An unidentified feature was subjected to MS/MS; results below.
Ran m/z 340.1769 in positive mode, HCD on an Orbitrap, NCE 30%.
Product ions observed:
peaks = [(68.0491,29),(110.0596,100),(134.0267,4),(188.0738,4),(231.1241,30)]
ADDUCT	[M+H]+
NEUTRAL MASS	339.1695
PRECURSOR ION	C18H22N5O2+
FRAGMENTS	231.1241 C12H15N4O+, 110.0596 C6H8NO+, 68.0491 C4H6N+
FORMULA	C18H21N5O2
RDBE	11
GROUPS	tertiary amine, pyridine, piperidine
SMILES	Cc1noc(C)c1CN1CCCC(c2nc(-c3ccncc3)no2)C1
